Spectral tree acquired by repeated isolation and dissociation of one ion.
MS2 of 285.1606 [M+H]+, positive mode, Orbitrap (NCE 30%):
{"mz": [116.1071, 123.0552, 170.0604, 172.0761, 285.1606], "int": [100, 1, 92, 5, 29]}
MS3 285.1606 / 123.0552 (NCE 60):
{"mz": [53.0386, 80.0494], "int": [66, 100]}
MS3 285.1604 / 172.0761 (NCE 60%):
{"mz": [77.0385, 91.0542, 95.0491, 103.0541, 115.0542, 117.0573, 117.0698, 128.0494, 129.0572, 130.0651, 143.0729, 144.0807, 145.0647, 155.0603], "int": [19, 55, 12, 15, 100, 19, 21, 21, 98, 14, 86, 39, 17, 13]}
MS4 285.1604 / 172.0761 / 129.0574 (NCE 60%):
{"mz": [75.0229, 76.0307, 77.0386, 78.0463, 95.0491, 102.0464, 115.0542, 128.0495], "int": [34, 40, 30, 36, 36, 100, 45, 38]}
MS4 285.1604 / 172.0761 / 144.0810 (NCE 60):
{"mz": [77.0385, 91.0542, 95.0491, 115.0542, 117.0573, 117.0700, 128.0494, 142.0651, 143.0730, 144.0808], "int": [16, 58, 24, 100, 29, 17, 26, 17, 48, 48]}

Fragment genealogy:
C17H21N2O2+, minus C6H11NO gives C11H10NO+, minus C2H3O gives C9H7N+
C17H21N2O2+, minus C6H11NO gives C11H10NO+, minus CO gives C10H10N+
formula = C17H20N2O2
smiles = Cc1c(C(=O)N2CCCCC2CO)cnc2ccccc12
